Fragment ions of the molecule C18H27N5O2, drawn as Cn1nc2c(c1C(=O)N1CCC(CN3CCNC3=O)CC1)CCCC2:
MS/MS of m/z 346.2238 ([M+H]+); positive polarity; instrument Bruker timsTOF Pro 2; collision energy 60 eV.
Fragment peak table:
93.0450  4 C5H5N2+; 94.0658  9 C6H8N+; 99.0557  16 C4H7N2O+; 108.0815  2 C7H10N+; 120.0688  3 C7H8N2+; 135.0562  10 C7H7N2O+; 135.0928  8 C8H11N2+; 163.0873  100 C9H11N2O+
CCS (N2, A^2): 180.9
